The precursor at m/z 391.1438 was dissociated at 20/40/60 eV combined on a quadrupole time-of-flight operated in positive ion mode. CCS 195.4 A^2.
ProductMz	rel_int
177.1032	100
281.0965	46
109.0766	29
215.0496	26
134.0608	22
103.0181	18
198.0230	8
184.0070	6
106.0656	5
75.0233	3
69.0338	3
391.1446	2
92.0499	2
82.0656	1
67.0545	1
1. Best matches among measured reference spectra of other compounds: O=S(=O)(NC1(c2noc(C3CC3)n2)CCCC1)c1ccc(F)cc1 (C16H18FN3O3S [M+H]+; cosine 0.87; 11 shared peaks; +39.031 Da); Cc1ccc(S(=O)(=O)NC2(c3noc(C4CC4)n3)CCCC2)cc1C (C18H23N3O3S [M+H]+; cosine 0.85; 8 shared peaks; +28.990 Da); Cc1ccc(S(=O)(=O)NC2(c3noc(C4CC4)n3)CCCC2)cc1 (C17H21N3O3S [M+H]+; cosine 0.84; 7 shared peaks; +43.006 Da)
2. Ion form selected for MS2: [M+H]+
3. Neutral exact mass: 390.1362
4. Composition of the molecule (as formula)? C18H22N4O4S
5. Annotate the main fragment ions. 281.0965 C13H17N2O3S+, 198.0230 C8H8NO3S+, 184.0070 C7H6NO3S+, 177.1032 C10H13N2O+, 134.0608 C8H8NO+, 109.0766 C6H9N2+, 106.0656 C7H8N+, 103.0181 C7H3O+
6. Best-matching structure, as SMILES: CNC(=O)c1ccc(S(=O)(=O)NC2(c3noc(C4CC4)n3)CCCC2)cc1
